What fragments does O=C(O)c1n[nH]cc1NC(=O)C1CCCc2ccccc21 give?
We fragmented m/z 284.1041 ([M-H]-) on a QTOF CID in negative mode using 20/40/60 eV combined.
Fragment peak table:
big peaks (over 30%): [108.021 [C4H2N3O-] 240.114 [C14H14N3O-]]
mid-size peaks (5 to 30%): [82.042 [C3H4N3-] 284.105 [C15H14N3O3-]]
small peaks (up to 5%): [126.030 [C4H4N3O2-]]
CCS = 169.6
